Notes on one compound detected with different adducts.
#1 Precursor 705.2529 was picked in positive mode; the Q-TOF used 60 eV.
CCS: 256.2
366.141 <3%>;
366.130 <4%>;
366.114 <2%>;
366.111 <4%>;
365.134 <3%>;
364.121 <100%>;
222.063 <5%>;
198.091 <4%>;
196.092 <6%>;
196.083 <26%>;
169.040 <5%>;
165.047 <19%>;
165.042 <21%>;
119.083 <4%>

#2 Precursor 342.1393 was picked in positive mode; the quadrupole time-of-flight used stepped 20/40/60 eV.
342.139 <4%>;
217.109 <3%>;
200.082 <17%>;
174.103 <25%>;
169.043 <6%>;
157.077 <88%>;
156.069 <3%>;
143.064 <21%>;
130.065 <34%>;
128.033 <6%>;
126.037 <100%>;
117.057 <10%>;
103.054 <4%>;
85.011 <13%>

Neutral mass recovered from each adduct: 341.1318 from 705.2529 as [2M+Na]+, 341.1320 from 342.1393 as [M+H]+.
Formula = C17H19N5OS
Fragments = from the [M+H]+ precursor, 200.082 C11H10N3O+; 174.103 C10H12N3+; 157.077 C10H9N2+; 143.064 C6H11N2S+; 126.037 C6H8NS+
Smiles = Cc1nc(C(C)NC(=O)NCc2ccccc2-n2cccn2)cs1
